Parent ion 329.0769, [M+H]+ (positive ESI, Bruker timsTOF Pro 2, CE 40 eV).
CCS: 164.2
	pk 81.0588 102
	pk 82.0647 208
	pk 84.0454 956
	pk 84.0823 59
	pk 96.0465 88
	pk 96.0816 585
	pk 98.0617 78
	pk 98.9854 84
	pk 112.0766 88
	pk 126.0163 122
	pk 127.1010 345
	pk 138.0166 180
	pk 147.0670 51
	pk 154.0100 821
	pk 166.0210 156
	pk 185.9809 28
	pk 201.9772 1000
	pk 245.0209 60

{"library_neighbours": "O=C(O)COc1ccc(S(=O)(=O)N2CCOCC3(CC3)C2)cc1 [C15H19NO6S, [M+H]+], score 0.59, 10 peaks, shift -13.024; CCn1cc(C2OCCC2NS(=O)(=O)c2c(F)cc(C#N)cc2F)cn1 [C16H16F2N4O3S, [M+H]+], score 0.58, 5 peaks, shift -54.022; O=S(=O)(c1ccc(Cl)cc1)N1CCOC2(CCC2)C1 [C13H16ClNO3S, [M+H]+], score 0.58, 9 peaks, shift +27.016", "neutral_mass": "328.0693", "candidate_formulas": "C14H14F2N2O3S (+0.9 ppm), C9H10ClFN10O (-4.7 ppm), C8H17ClN6O4S (-7.4 ppm); 92 CHNOPSFCl formulas within 10 ppm", "formula": "C14H14F2N2O3S", "rdbe": "8", "groups": "nitrile, sulfonamide, benzene ring, morpholine, aryl fluoride", "smiles": "N#Cc1cc(F)c(S(=O)(=O)N2CCOC(C3CC3)C2)c(F)c1"}
